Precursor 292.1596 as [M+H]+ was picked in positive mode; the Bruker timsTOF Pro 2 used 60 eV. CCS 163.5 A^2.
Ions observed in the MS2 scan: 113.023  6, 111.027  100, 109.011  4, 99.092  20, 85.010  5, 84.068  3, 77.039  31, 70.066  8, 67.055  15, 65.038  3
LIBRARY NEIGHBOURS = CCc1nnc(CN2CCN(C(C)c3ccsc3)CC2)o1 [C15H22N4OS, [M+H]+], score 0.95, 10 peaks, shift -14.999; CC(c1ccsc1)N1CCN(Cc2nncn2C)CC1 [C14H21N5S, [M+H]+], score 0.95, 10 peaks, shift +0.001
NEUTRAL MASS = 291.1518
FORMULA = C14H21N5S
PRECURSOR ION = C14H22N5S+
FRAGMENTS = 111.027 C6H7S+; 99.092 C5H11N2+; 85.010 C4H5S+; 70.066 C4H8N+; 67.055 C5H7+
SMILES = C1CN(C(C)c2ccsc2)CCN1Cc1ncnn1C
